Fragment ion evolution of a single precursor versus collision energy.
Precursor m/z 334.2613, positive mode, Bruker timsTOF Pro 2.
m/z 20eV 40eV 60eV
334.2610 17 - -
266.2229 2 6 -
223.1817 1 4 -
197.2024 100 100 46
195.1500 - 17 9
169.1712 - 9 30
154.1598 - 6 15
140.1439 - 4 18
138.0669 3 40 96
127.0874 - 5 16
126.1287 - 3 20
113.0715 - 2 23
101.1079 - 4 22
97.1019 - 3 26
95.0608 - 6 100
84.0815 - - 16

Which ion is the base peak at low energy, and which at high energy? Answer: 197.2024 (C12H25N2+) and 95.0608 (C5H7N2+), respectively.
1. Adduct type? [M+H]+
2. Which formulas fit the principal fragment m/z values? 197.2024 C12H25N2+; 195.1500 C11H19N2O+; 169.1712 C10H21N2+; 154.1598 C10H20N+; 140.1439 C9H18N+; 138.0669 C6H8N3O+; 127.0874 C6H11N2O+; 126.1287 C8H16N+
3. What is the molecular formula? C18H31N5O
4. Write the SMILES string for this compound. O=C(NCCn1cccn1)N1CCCN(CC2CCCCC2)CC1
